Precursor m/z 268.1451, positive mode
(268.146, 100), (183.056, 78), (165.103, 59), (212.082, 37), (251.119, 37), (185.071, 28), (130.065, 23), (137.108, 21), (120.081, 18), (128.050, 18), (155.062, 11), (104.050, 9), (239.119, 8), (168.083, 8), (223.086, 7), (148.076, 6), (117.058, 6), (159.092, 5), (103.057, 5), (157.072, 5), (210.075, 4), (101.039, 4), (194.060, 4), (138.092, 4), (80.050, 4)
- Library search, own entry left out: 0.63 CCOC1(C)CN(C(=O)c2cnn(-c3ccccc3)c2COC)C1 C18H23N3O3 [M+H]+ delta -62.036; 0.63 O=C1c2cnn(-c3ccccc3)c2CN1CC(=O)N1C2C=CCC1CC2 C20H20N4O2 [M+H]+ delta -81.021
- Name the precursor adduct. [M+H-CH3OH]+
- What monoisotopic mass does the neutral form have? 299.1634
- What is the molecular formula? C17H21N3O2
- Report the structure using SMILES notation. CCC1CCN1C(=O)c1cnn(-c2ccccc2)c1COC
- Instrument: Bruker timsTOF Pro 2
- Energy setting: stepped 20/40/60 eV
- CCS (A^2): 162.6
